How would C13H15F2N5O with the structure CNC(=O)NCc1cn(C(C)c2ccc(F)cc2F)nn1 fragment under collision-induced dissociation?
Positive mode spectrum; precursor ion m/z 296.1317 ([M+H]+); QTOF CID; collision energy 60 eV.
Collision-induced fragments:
74.016	3
75.023	20	C6H3+
82.041	5
95.030	11	C6H4F+
99.068	3	C3H7N4+
101.039	100	C8H5+
115.036	5	C6H5F2+
121.045	40	C8H6F+
129.045	8
139.036	2	C8H5F2+
141.051	16	C8H7F2+
CCS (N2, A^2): 242.1
